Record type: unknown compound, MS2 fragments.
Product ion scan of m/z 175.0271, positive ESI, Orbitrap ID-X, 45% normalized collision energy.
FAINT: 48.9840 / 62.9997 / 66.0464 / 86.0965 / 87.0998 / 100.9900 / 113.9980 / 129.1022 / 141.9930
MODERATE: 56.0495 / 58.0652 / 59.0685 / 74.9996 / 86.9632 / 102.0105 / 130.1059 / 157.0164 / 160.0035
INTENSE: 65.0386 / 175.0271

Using [M+H]+, the arithmetic 175.0271 - 1.0073 gives 174.0198 Da for M.
Formula: C6H7ClN2O2, +1.3 ppm, RDBE 4 (one of 2 candidates at 5 ppm).
Given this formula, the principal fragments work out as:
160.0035 C5H5ClN2O2+, loss of a methyl radical (CH3)
157.0164 C6H6ClN2O+, loss of water (H2O)
Assigned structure CCc1[nH]nc(C(=O)O)c1Cl; molecular formula C6H7ClN2O2.
